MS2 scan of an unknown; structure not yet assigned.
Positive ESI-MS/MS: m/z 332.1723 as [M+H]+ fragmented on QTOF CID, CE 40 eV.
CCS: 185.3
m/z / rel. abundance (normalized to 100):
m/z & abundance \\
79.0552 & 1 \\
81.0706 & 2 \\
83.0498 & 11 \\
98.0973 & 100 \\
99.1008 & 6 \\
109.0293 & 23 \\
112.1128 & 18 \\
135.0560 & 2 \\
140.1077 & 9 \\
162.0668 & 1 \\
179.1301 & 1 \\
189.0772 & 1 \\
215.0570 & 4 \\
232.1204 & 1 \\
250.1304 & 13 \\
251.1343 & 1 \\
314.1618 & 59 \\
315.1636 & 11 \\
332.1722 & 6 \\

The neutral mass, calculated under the [M+H]+ assumption, is 332.1723 - 1.0073 = 331.1650 Da.
Formula: C16H21N5O3, +1.8 ppm, RDBE 9 (one of 36 candidates at 10 ppm).
Here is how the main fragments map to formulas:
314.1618 C16H20N5O2+, loss of water (H2O)
250.1304 C11H16N5O2+, loss of C5H6O
140.1077 C8H14NO+, loss of C8H8N4O2
112.1128 C7H14N+, loss of C9H8N4O3
109.0293 C6H5O2+, loss of C10H17N5O
98.0973 C6H12N+, loss of C10H10N4O3
83.0498 C5H7O+, loss of C11H15N5O2
Portions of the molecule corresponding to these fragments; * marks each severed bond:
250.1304 *C(=O)Nc1ncn(CC(=O)N2CCCCCC2)n1
140.1077 *CC(=O)N1CCCCCC1
109.0293 *C(=O)c1ccc(C)o1
98.0973 *N1CCCCCC1
Candidate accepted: Cc1ccc(C(=O)Nc2ncn(CC(=O)N3CCCCCC3)n2)o1, C16H21N5O3.
